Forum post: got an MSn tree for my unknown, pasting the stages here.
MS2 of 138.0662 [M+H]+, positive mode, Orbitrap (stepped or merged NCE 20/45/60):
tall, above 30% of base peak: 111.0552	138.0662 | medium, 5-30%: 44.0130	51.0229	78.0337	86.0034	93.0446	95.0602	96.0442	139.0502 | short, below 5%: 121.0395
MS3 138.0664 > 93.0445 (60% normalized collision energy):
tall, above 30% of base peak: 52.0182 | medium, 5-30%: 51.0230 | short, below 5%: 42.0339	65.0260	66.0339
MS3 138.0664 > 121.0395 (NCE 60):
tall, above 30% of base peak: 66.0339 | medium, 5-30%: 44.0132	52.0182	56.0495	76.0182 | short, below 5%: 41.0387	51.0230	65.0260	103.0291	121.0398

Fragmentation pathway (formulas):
C6H8N3O+ -(CH3NO)-> C5H5N2+
C6H8N3O+ -(H3N)-> C6H5N2O+
{"formula": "C6H7N3O", "smiles": "NC(=O)c1ccc(N)nc1", "name": "6-aminonicotinamide"}
